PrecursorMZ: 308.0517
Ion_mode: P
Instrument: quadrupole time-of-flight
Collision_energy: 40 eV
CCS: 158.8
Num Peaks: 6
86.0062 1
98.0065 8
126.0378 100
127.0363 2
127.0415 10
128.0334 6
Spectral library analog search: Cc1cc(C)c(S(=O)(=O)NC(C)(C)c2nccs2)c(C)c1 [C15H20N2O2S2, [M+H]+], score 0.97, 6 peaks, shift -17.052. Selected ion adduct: [M+H]+. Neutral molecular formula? C13H13N3O2S2. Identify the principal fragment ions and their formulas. 126.0378 C6H8NS+. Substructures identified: nitrile, sulfonamide, benzene ring, thiazole. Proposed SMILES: S(=O)(=O)(NC(C)(C)c1nccs1)c1ccccc1C#N.
